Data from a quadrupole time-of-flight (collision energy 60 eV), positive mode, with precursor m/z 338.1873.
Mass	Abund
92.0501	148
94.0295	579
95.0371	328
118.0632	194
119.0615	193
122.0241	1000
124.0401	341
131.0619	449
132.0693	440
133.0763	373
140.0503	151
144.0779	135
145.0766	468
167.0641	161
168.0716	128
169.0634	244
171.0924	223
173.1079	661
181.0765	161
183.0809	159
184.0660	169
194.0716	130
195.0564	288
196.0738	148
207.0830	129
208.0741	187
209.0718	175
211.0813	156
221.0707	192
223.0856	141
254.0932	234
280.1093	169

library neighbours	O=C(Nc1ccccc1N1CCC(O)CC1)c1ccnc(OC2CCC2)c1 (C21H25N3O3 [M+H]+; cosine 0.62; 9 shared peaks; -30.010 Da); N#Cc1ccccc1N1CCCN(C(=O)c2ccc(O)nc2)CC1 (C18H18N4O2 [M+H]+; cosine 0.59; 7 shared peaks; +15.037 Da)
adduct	[M+H]+
neutral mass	337.1790
formula	C20H23N3O2
smiles	c1ccc2c(c1)N(C1CC1)CCN2C(=O)c1ccc(OC(C)C)nc1
